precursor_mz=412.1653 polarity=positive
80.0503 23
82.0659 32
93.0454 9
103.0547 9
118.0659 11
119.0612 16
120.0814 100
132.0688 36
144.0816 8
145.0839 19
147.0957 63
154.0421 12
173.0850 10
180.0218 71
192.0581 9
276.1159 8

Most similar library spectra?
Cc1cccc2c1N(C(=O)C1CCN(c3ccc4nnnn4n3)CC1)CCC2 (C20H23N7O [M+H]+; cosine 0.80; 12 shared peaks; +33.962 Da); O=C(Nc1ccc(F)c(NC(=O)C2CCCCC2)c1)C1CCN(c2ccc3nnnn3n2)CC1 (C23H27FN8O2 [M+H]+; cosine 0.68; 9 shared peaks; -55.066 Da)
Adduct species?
[M+H]+
What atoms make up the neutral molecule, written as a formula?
C20H22ClN7O
Give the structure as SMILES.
Cc1c(Cl)ccc2c1N(C(=O)C1CCN(c3ccc4nnnn4n3)CC1)CCC2
Instrument:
Bruker timsTOF Pro 2
CE:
60 eV
CCS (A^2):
201.5
